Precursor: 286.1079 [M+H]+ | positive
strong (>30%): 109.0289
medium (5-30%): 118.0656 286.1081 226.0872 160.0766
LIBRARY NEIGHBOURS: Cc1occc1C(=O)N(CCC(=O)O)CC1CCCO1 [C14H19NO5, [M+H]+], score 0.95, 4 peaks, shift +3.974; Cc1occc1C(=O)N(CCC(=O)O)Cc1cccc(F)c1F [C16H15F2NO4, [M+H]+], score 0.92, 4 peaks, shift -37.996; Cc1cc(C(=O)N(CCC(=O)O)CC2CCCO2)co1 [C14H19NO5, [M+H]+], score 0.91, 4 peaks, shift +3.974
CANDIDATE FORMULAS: C16H15NO4 (+1.8 ppm), C8H19N3O6S (+4.1 ppm), C6H17Cl2N9 (+7.8 ppm), C10H20ClNO6 (+9.5 ppm); 31 CHNOPSFCl formulas within 10 ppm
FORMULA: C16H15NO4
RDBE: 10
SMILES: C1(CC(=O)O)CN(C(=O)c2ccc(C)o2)c2ccccc21
INSTRUMENT: Bruker timsTOF Pro 2
COLLISION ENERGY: 20 eV
CCS: 162.1
